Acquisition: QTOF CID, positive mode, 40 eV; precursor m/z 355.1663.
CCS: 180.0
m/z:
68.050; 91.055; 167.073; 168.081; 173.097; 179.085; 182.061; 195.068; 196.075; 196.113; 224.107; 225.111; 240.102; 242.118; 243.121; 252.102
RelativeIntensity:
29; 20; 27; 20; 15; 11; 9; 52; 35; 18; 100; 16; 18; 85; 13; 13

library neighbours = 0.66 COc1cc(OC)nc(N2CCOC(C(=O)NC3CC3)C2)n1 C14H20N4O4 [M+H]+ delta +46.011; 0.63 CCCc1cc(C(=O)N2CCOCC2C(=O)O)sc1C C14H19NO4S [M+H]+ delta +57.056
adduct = [M+H]+
candidate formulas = C20H22N2O4 (+3.0 ppm), C11H27N6O3PS (-3.6 ppm), C15H22F4N2O3 (+6.7 ppm), C14H27ClN2O6 (+9.2 ppm); 65 CHNOPSFCl formulas within 10 ppm
formula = C20H22N2O4
smiles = O=C(O)c1ccc(C(=O)N2CCC(OCCCc3ccccc3)C2)cn1
